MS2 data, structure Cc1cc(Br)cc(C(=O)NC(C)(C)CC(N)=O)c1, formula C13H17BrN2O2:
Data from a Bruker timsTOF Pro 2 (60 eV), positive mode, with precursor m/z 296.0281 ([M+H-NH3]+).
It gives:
90.047 / 100,
168.966 / 57,
89.039 / 52,
83.049 / 41,
196.960 / 9,
92.063 / 5
CCS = 161.5
